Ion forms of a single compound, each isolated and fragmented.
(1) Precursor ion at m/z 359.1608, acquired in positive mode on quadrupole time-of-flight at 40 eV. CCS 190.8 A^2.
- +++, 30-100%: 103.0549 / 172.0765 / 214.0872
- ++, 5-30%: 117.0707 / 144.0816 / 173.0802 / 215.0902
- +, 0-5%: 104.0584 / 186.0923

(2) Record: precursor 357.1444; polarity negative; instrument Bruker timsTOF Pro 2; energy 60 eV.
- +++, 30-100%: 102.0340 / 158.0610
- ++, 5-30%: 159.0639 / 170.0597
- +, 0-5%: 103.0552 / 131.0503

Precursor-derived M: 358.1535 from 359.1608 as [M+H]+, 358.1517 from 357.1444 as [M-H]-.
Q: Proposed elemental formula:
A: C19H22N2O5
Q: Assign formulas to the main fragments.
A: from the [M+H]+ precursor, 214.0872 C13H12NO2+; 186.0923 C12H12NO+; 172.0765 C11H10NO+; 144.0816 C10H10N+
Q: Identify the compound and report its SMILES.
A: Cc1nc(CCC(=O)N2CCOC(CC(=O)O)C2)oc1-c1ccccc1
